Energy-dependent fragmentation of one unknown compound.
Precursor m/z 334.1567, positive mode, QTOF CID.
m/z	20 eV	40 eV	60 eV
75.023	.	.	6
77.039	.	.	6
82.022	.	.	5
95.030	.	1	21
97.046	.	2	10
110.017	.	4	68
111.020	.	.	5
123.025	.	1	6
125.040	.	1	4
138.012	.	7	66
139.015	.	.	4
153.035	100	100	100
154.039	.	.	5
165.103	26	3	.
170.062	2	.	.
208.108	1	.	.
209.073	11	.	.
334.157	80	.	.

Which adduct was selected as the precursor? [M+H]+. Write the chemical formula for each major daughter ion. 153.035 C8H6FO2+; 97.046 C6H6F+; 95.030 C6H4F+. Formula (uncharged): C17H20FN3O3. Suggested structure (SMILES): C1(Cc2nnc(C)o2)CCC(NC(=O)c2c(F)cccc2OC)C1. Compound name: 2-fluoro-6-methoxy-N-[(1S,3R)-3-[(5-methyl-1,3,4-oxadiazol-2-yl)methyl]cyclopentyl]benzamide.
